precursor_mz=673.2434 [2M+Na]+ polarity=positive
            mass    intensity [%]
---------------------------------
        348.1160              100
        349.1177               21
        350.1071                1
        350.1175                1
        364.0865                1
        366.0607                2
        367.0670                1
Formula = C15H20FN3O2S
Instrument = Bruker timsTOF Pro 2
Collision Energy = 20 eV
Ccs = 246.6
